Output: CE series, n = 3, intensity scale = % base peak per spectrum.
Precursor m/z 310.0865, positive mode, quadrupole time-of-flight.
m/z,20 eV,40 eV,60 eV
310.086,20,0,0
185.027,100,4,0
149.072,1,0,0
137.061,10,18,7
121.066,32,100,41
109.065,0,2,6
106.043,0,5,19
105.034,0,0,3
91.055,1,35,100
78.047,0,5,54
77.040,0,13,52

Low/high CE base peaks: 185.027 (C8H9O3S+) / 91.055 (C7H7+).
1. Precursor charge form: [M+H]+
2. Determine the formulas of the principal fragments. 185.027 C8H9O3S+, 121.066 C8H9O+, 91.055 C7H7+, 78.047 C6H6+, 77.040 C6H5+
3. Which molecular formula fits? C13H15N3O4S
4. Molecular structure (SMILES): O=S(=O)(Nc1nnc(C2CC2)o1)c1ccc(OC)cc1C
5. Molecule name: N-(5-cyclopropyl-1,3,4-oxadiazol-2-yl)-4-methoxy-2-methylbenzene-1-sulfonamide
